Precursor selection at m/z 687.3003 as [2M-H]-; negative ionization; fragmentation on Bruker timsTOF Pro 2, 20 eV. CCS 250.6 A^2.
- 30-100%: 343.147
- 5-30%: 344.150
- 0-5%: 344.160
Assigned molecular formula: C19H21FN2O3
